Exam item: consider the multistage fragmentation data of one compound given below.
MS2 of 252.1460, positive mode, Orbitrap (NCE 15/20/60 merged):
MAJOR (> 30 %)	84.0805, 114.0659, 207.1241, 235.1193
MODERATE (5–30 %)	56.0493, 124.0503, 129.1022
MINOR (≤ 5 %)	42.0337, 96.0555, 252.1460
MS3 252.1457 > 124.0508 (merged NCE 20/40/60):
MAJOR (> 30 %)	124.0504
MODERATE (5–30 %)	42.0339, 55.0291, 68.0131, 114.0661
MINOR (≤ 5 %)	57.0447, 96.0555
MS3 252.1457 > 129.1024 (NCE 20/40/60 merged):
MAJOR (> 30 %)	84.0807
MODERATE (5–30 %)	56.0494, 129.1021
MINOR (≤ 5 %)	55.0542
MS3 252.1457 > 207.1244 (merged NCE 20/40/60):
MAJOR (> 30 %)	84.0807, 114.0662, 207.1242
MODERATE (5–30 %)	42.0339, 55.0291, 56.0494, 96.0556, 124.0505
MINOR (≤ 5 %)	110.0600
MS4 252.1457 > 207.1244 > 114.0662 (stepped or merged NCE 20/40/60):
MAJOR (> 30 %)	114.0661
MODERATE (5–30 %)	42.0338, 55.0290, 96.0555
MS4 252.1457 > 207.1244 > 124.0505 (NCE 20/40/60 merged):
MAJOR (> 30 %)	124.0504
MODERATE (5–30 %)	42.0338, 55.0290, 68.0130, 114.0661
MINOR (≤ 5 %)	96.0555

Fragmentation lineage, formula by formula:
C11H18N5O2+ -(C6H12N2O)-> C5H6N3O+
C11H18N5O2+ -(C5H5N3O)-> C6H13N2O+
C11H18N5O2+ -(CH3NO)-> C10H15N4O+ -(C5H9N)-> C5H6N3O+
The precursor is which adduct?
[M+H]+
Molecular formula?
C11H17N5O2
Which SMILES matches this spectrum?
Cc1nc(CC(=O)N2CCCCC2C(N)=O)n[nH]1
